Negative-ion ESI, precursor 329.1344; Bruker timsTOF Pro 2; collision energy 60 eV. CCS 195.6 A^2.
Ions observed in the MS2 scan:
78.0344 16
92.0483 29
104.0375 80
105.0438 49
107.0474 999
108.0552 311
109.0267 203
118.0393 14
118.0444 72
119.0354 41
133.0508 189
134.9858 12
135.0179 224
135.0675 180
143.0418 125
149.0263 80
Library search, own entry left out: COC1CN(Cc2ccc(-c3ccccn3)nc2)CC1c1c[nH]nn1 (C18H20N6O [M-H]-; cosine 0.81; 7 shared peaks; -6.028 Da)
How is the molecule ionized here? [M-H]-
Exact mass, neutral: 330.1416
Chemical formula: C13H17F3N6O
Elemental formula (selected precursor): C13H16F3N6O-
Which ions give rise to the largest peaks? 143.0418 C6H5F2N2-, 135.0675 C6H7N4-, 135.0179 C4H2F3N2-, 133.0508 C6H5N4-, 108.0552 C5H6N3-
Write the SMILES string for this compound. COC1CN(Cc2cc(C(F)(F)F)nn2C)CC1c1c[nH]nn1
